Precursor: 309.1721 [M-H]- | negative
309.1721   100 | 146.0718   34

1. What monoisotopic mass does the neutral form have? 310.1794
2. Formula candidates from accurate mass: C18H22N4O (0.0 ppm), C14H27FO6 (+0.7 ppm), C10H24ClFN8 (-0.9 ppm), C15H23FN4O2 (-3.6 ppm); 10 CHNOPSFCl formulas within 5 ppm
3. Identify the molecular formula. C18H22N4O
4. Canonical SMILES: n1c(CNC(=O)C(CC(C)C)n2cccc2)[nH]c2ccccc12
5. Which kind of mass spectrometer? Orbitrap ID-X
6. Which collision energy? NCE 20%
